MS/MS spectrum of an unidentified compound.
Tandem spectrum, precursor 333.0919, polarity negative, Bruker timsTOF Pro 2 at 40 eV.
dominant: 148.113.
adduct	[M-H]-
neutral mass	334.0987
precursor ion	C16H17N2O4S-
formula	C16H18N2O4S
rdbe	9
groups	carboxylic acid; aniline nitrogen; sulfonamide; benzene ring; pyridine
smiles	CC(C)c1ccc(N(C)S(=O)(=O)c2cc(C(=O)O)ccn2)cc1
